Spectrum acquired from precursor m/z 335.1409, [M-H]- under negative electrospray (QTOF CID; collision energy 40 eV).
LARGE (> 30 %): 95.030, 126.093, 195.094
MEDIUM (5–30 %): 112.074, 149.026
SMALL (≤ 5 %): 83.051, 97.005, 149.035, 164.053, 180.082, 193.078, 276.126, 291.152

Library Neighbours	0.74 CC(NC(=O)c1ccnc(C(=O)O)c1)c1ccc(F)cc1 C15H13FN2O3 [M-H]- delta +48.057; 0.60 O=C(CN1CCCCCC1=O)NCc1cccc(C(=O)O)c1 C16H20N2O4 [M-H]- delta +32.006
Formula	C17H21FN2O4
Groups	carboxylic acid, amide, lactam, benzene ring, aryl fluoride
Smiles	C(C(=O)NC(C)(C(=O)O)c1ccc(F)cc1)N1CCCCCC1=O
Name	2-(4-fluorophenyl)-2-[2-(2-oxoazepan-1-yl)acetamido]propanoic acid
